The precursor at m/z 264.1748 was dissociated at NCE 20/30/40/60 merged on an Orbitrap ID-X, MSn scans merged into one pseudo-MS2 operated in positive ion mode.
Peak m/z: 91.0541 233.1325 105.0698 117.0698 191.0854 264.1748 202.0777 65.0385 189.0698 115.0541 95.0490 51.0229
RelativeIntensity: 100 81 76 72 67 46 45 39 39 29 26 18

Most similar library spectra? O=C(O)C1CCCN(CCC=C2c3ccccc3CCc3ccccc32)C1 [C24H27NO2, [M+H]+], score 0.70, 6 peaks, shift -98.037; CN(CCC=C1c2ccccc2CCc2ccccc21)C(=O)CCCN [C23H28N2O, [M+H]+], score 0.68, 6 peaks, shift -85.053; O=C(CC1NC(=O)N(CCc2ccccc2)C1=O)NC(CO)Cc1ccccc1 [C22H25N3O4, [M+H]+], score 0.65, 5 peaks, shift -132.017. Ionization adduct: [M+H]+. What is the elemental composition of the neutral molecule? C19H21N. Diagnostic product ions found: 91.0541 = benzyl/tropylium. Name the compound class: Dibenzocycloheptenes. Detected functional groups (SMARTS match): secondary amine; benzene ring. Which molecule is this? nortriptyline. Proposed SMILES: CNCCC=C1c2ccccc2CCc2ccccc21.
